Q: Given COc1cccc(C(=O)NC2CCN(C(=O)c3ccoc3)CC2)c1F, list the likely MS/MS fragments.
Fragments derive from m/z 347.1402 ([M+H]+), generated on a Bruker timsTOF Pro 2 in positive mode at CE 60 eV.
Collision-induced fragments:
**+ (<5%)** 97.045 [C6H6F+] 75.023 [C6H3+] 67.018 [C4H3O+]
**++ (5-30%)** 153.035 [C8H6FO2+] 110.017 [C6H3FO+] 125.040 [C7H6FO+] 77.039 [C6H5+] 95.029 [C6H4F+]
**+++ (>30%)** 95.013 [C5H3O2+]
